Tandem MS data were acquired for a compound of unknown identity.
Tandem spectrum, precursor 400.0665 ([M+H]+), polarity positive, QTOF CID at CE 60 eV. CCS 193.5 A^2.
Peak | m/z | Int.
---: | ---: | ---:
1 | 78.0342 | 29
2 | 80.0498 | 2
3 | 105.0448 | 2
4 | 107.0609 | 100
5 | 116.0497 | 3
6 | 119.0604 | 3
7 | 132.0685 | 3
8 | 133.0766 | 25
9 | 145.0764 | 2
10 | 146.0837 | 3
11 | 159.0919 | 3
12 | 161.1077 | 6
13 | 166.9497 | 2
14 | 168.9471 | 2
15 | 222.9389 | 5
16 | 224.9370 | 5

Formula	C19H18BrN3O2
Smiles	O=C(NC1CCN(c2ccccn2)CC1)c1cc2cc(Br)ccc2o1
